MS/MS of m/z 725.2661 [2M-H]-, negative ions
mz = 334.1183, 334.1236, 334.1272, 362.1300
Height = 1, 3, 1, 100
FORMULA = C16H21N5O3S
INSTRUMENT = Bruker timsTOF Pro 2
COLLISION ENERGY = 20 eV
CCS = 253.1
